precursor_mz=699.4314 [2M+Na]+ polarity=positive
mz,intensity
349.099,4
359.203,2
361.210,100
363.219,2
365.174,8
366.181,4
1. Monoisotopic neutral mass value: 338.2206
2. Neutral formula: C18H30N2O4
3. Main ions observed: 361.210 C18H30N2NaO4+
4. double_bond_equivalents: 5
5. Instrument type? Bruker timsTOF Pro 2
6. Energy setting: 40 eV
7. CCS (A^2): 255.1
